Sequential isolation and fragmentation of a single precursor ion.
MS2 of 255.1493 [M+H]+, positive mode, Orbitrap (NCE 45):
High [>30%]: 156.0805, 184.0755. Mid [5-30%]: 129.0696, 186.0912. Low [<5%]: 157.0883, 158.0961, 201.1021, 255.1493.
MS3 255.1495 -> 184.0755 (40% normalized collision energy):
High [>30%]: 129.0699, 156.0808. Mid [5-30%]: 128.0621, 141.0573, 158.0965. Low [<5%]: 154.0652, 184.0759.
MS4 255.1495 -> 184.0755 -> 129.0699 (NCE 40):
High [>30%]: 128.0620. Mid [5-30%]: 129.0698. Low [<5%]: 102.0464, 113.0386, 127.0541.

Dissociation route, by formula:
C16H19N2O+ -(C4H9N)-> C12H10NO+ -(C2HNO)-> C10H9+
1. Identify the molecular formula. C16H18N2O
2. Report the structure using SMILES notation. Cc1ccc2nc(C)c(C(=O)NCC3CC3)cc2c1
